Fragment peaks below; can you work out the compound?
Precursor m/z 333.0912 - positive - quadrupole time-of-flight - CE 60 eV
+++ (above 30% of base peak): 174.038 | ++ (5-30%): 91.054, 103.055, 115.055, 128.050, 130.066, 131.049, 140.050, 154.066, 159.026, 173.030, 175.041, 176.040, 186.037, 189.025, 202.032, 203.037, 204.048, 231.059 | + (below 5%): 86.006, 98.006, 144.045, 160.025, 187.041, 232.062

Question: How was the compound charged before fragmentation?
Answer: [M+H]+
Question: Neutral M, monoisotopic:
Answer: 332.0831
Question: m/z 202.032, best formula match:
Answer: C11H8NOS+
Question: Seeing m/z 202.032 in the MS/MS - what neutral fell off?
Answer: C5H9NO3
Question: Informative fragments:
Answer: 91.054 = benzyl/tropylium
Question: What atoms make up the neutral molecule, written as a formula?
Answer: C16H16N2O4S
Question: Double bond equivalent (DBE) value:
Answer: 10
Question: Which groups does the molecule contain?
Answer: carboxylic acid; amide; benzene ring; thiazole
Question: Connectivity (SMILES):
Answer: CNC(=O)c1cnc(C=Cc2cccc(OCCC(=O)O)c2)s1
